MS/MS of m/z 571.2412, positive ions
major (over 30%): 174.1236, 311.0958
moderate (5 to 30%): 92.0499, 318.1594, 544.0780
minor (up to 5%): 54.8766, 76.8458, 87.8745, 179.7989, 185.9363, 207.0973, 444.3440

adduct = [2M+H]+
neutral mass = 285.1165
formula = C17H16FNO2
groups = amide, phenol, benzene ring, aryl fluoride
smiles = O=C(c1ccc(O)cc1F)N1CC(Cc2ccccc2)C1
instrument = Bruker timsTOF Pro 2
collision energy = stepped 20/40/60 eV
ccs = 231.9
